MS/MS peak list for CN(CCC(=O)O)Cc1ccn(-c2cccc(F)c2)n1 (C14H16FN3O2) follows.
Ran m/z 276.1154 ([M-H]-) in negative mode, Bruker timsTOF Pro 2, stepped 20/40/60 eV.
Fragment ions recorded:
Less abundant [5-30%]	258.105, 134.041, 90.035
Abundant [>30%]	276.116, 161.052, 110.041
